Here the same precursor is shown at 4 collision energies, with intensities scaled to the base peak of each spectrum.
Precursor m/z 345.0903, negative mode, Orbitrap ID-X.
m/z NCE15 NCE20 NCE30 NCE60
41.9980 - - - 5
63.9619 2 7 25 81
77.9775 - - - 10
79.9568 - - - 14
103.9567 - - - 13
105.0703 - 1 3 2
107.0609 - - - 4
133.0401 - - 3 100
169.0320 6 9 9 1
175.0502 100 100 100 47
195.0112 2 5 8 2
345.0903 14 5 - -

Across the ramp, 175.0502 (C9H7N2O2-) is the base peak at the low end and 133.0401 (C7H5N2O-) at the high end.
What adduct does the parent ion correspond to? [M-H]-. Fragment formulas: 175.0502 C9H7N2O2-; 133.0401 C7H5N2O-; 103.9567 C2O3S-; 79.9568 O3S-; 63.9619 O2S-. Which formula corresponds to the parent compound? C17H18N2O4S. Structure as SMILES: CC(=O)Nc1cccc(NC(=O)CS(=O)(=O)Cc2ccccc2)c1.
